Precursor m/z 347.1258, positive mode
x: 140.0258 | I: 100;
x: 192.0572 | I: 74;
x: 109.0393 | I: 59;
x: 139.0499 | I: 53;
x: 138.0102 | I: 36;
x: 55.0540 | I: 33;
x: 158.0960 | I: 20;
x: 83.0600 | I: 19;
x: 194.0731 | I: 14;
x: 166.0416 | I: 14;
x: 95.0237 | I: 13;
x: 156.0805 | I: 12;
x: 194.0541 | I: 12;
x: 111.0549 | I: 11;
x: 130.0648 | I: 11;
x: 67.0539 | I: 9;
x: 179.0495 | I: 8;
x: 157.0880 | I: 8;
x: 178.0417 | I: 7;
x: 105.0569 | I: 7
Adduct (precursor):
[M+H]+
Assigned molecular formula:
C17H19ClN4O2
Precursor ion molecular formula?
C17H20ClN4O2+
The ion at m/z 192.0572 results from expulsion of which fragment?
C6H9N3O2
Rings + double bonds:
10
Compound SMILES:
C(NC(=O)c1ccnc(OC)n1)C1CCN(c2ccc(Cl)cc2)C1
Which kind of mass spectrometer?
Orbitrap ID-X
CE:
NCE 60%
